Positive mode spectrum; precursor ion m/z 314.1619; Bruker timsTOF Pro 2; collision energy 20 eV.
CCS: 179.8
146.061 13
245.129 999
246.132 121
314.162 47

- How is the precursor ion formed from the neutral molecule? [M+H]+
- Which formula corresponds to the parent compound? C16H19N5O2
- Molecular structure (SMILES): CC(C)C1NC(=O)N(Cc2ccc(Cn3cncn3)cc2)C1=O
